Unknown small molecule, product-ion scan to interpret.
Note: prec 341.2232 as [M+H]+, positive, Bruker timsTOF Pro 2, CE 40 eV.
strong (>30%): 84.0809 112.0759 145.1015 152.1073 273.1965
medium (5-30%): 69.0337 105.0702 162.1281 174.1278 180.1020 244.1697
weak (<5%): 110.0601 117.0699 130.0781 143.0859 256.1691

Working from [M+H]+: M = 341.2232 - 1.0073 = 340.2159 Da.
Only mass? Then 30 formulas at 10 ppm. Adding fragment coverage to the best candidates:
C18H29FN2O3 -0.9 ppm, 81%
C21H28N2O2 +2.5 ppm, 100%
C14H25FN8O +7.0 ppm, 98%
Tied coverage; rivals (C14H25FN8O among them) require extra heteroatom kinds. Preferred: C21H28N2O2, +2.5 ppm, RDBE 9.
Breaking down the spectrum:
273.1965 C17H25N2O+, loss of C4H4O
244.1697 C16H22NO+, loss of C5H7NO
174.1278 C12H16N+, loss of C9H13NO2
152.1073 C9H14NO+, loss of C12H15NO
145.1015 C11H13+, loss of C10H16N2O2
112.0759 C6H10NO+, loss of C15H19NO
84.0809 C5H10N+, loss of C16H19NO2; tetrahydropyridinium (piperidine type)
Substructures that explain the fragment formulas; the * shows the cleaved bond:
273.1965 *N1CCCC(C(=O)N2CC(Cc3ccccc3C)C2)C1
152.1073 *C1CCCN(C(=O)C2CC2)C1
145.1015 *CC(C*)Cc1ccccc1C
84.0809 *C1CCCN(*)C1
Our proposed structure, Cc1ccccc1CC1CN(C(=O)C2CCCN(C(=O)C3CC3)C2)C1, matches the formula C21H28N2O2.
